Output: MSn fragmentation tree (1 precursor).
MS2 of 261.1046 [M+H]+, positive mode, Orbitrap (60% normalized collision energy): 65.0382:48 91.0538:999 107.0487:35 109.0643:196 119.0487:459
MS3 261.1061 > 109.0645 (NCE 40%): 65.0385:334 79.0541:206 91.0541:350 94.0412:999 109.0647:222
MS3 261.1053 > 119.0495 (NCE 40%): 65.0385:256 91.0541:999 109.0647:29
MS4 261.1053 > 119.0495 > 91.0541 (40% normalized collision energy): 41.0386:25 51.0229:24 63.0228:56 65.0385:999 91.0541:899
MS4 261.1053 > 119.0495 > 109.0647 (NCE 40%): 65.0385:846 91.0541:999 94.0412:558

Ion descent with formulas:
C14H17N2OS+ -(C6H10N2S)-> C8H7O+ -(CO)-> C7H7+
Which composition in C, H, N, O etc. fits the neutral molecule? C14H16N2OS
What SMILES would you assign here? Cc1ccccc1C(=O)Nc1ncc(C(C)C)s1
